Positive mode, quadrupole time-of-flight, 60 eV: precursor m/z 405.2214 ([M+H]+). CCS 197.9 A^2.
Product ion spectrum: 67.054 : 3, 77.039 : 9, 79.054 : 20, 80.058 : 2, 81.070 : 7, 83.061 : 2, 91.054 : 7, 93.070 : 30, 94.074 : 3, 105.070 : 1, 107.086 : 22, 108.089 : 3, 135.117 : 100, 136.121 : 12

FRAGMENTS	135.117 C10H15+, 107.086 C8H11+, 93.070 C7H9+, 91.054 C7H7+, 81.070 C6H9+, 79.054 C6H7+, 77.039 C6H5+
FORMULA	C22H32N2O3S
RDBE	8
GROUPS	methoxy; tertiary amine; sulfonamide; benzene ring; piperazine
SMILES	C1CN(S(=O)(=O)c2cc(C)ccc2OC)CCN1C12CC3CC(CC(C3)C1)C2
